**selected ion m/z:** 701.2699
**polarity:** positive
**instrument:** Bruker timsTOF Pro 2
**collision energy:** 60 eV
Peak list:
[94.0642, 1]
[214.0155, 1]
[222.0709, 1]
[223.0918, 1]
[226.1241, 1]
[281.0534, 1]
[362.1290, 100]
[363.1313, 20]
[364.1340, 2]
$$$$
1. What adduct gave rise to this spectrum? [2M+Na]+
2. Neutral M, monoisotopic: 339.1394
3. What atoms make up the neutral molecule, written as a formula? C16H19F2N3O3
4. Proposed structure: O=C(c1ccc(F)c(F)c1)N1CCN(C(=O)N2CCOCC2)CC1
